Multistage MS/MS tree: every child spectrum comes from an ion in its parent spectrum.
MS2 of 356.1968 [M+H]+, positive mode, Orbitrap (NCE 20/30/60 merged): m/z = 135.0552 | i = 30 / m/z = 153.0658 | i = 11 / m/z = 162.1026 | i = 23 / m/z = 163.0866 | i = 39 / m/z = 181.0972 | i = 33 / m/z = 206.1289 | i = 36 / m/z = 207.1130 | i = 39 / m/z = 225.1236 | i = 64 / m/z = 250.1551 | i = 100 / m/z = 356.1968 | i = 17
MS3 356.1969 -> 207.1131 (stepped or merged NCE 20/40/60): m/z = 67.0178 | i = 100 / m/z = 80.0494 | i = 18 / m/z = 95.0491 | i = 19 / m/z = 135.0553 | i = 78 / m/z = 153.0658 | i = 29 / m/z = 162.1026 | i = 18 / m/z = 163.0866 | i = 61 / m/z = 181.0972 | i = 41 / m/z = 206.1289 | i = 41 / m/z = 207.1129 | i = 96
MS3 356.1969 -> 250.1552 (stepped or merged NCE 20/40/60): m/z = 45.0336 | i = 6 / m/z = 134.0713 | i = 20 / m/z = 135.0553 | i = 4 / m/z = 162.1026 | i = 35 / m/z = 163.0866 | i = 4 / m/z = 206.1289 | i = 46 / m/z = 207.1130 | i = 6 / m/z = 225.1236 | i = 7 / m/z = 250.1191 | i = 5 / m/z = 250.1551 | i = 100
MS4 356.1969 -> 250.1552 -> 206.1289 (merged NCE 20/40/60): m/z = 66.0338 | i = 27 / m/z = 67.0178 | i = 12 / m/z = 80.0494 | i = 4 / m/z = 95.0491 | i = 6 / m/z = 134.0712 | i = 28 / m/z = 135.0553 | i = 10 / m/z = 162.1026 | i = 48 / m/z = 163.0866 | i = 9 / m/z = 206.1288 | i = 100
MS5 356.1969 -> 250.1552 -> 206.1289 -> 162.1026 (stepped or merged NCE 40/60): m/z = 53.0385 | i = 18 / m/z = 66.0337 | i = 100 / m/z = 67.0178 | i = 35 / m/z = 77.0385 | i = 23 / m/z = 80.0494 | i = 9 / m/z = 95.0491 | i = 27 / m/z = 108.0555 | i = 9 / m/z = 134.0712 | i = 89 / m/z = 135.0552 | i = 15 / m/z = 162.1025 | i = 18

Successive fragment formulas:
C20H26N3O3+ -(C9H11NO)-> C11H15N2O2+
C20H26N3O3+ -(C7H6O)-> C13H20N3O2+ -(C2H4O)-> C11H16N3O+ -(C2H4O)-> C9H12N3+
1. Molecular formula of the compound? C20H25N3O3
2. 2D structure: CCn1nc(C(=O)N2CCOc3ccccc3C2)c2c1C(C)OC(C)C2
